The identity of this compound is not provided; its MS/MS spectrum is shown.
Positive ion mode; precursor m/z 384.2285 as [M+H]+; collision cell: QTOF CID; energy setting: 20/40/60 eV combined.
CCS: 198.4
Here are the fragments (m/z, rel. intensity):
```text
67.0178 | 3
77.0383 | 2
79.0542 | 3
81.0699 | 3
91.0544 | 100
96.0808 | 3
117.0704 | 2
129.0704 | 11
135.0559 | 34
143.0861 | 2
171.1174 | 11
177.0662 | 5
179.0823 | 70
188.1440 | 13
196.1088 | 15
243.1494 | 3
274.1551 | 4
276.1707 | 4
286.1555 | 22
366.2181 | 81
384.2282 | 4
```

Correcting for [M+H]+, the parent compound comes out at 384.2285 - 1.0073 = 383.2212 Da.
The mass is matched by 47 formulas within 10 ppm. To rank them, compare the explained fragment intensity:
C22H29N3O3 +0.9 ppm, 100%
C16H30N7O2P +3.6 ppm, 100%
C15H26FN9O2 +4.9 ppm, 100%
C15H29N9OS -0.9 ppm, 99%
C17H30ClN7O +3.1 ppm, 99%
Tied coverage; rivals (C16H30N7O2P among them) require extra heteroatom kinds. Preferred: C22H29N3O3, +0.9 ppm, RDBE 10.
My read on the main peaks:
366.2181 C22H28N3O2+, loss of water (H2O)
286.1555 C16H20N3O2+, loss of C6H10O
196.1088 C9H14N3O2+, loss of C13H16O
188.1440 C13H18N+, loss of C9H12N2O3
179.0823 C9H11N2O2+, loss of C13H19NO
177.0662 C9H9N2O2+, loss of C13H21NO
171.1174 C13H15+, loss of C9H15N3O3
135.0559 C7H7N2O+, loss of C15H23NO2
91.0544 C7H7+, loss of C15H23N3O3; benzyl/tropylium
Assigned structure CC1Cc2c(C(=O)N(Cc3ccccc3)CC3(O)CCCC3)n[nH]c2C(C)O1; molecular formula C22H29N3O3.
